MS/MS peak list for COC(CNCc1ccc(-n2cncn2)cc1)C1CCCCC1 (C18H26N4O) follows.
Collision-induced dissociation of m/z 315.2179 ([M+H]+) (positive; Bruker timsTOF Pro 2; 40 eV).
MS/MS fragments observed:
data:
  77.039: 8
  78.037: 3
  104.050: 71
  131.061: 55
  158.072: 100
